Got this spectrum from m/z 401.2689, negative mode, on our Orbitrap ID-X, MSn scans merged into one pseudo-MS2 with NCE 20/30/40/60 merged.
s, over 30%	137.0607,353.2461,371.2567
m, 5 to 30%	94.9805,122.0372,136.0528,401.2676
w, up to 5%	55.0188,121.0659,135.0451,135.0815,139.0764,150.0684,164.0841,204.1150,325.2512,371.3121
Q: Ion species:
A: [M-H]-
Q: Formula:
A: C25H38O4
Q: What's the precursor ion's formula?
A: C25H37O4-
